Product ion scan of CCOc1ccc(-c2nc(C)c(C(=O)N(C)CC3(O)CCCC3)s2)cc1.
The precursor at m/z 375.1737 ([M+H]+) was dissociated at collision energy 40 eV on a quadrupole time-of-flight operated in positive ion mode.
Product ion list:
mz = np.array([88.0394, 137.0061, 148.0764, 165.0377, 192.0483, 218.0275, 218.0639, 220.0794, 246.0585, 277.1005, 347.1419, 375.1745])
rel = np.array([77, 78, 86, 567, 469, 216, 140, 360, 672, 76, 272, 1000])
ion = ["", "", "", "", "C10H10NOS+", "C11H8NO2S+", "C12H12NOS+", "C12H14NOS+", "C13H12NO2S+", "C14H17N2O2S+", "C18H23N2O3S+", "C20H27N2O3S+"]
